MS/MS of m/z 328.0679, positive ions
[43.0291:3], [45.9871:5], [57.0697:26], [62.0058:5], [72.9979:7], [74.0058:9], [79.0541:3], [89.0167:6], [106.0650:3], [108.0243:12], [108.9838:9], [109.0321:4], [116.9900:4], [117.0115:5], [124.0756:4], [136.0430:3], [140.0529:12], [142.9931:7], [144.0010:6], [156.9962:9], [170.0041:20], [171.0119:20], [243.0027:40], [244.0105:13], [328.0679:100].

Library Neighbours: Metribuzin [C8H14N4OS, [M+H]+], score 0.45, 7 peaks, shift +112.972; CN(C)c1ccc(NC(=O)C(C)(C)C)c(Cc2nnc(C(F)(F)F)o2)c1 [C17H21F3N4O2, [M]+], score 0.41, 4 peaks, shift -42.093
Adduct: [M+H]+
Neutral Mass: 327.0608
Formula: C14H15ClFN3OS
Groups: ketone; aniline nitrogen; benzene ring; thiazole; aryl fluoride; aryl chloride
Name: 1-[4-amino-2-(3-chloro-4-fluoroanilino)-1,3-thiazol-5-yl]-2,2-dimethyl-1-propanone
Smiles: CC(C)(C)C(=O)c1sc(Nc2ccc(F)c(Cl)c2)nc1N
Instrument: Orbitrap ID-X, MSn scans merged into one pseudo-MS2
Collision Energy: merged NCE 20/40/45/60
